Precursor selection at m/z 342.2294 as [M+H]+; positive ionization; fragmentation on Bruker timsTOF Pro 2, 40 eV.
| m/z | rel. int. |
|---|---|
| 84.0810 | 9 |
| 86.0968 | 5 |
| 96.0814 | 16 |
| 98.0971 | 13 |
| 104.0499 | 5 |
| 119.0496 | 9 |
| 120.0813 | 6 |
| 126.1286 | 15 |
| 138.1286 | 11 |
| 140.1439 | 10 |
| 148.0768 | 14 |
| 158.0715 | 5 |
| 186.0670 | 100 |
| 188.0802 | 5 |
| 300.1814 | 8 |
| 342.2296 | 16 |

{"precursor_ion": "C19H28N5O+", "diagnostic_ions": "84.0810 = tetrahydropyridinium (piperidine type)", "formula": "C19H27N5O", "rdbe": "9", "groups": "amide; tertiary amine; benzene ring; piperidine", "smiles": "CC(C)N1CCCC(CNC(=O)c2ccc(Cn3cncn3)cc2)C1"}
